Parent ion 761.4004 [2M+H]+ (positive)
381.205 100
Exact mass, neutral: 380.1961. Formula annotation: C20H24N6O2. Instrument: Bruker timsTOF Pro 2. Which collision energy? 40 eV. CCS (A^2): 256.2.
